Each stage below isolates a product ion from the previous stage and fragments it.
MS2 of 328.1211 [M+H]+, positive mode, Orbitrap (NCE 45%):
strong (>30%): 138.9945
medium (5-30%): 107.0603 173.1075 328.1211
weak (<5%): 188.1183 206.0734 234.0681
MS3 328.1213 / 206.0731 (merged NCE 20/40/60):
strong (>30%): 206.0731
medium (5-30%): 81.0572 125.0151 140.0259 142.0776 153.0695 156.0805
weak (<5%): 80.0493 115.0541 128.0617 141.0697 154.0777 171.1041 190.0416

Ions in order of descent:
C18H19ClN3O+, minus C6H6N2O gives C12H13ClN+
Question: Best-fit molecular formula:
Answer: C18H18ClN3O
Question: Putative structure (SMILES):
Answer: O=C(c1cccc(Cl)c1)N1CCC2CN(c3ccccn3)CC21
Question: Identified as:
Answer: 2-[1-(3-chlorobenzoyl)-octahydropyrrolo[3,4-b]pyrrol-5-yl]pyridine
